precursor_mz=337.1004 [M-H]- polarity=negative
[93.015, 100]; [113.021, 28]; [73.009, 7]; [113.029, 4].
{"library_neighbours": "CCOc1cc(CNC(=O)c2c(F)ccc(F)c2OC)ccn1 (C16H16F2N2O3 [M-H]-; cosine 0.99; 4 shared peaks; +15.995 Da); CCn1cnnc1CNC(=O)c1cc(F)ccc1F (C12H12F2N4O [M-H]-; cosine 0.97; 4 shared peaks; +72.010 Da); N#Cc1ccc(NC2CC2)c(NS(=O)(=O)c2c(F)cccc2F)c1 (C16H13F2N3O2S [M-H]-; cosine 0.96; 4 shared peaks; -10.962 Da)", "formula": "C16H16F2N2O4", "precursor_ion": "C16H15F2N2O4-", "smiles": "C1CN(C(=O)c2c(F)cccc2F)CCN1C(=O)C1(C(=O)O)CC1", "instrument": "Bruker timsTOF Pro 2", "collision_energy": "60 eV", "ccs": "188.6"}
